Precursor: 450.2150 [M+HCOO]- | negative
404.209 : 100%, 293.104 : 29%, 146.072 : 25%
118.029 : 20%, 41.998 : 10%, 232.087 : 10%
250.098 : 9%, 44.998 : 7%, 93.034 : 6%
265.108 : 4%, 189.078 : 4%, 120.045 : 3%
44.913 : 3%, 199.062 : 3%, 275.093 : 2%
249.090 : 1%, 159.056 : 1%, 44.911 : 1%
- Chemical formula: C23H27N5O2
- Identify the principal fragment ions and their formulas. 404.209 C23H26N5O2-; 293.104 C16H13N4O2-; 265.108 C15H13N4O-; 250.098 C15H12N3O-; 146.072 C8H8N3-; 118.029 C7H4NO-; 93.034 C6H5O-; 41.998 CNO-
- Which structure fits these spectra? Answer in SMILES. c1c(C)nc2n[nH]c(C)c2c1C(=O)NC1CC2(CCN(C)CC2)Oc2ccccc21
- MS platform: Orbitrap ID-X, MSn scans merged into one pseudo-MS2
- CE: merged NCE 15/20/40/60
